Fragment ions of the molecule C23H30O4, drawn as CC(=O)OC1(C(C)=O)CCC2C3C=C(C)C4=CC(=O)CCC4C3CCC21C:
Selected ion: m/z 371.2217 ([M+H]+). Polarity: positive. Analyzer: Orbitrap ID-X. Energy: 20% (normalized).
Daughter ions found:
173.0959 18
175.1115 35
209.1322 24
235.1478 13
251.1787 21
253.1580 23
267.1737 12
268.1816 17
269.1894 17
293.1896 20
311.2000 100
371.2205 13
